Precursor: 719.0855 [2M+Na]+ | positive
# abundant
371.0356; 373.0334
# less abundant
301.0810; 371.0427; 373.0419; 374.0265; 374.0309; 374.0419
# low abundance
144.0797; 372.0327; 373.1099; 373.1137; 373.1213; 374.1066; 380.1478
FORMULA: C16H17BrN2O2
SMILES: COc1ccc(Br)c(CC(=O)N(C)c2cccc(C)n2)c1
NAME: 2-(2-bromo-5-methoxyphenyl)-N-methyl-N-(6-methylpyridin-2-yl)acetamide
INSTRUMENT: Bruker timsTOF Pro 2
COLLISION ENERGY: stepped 20/40 eV
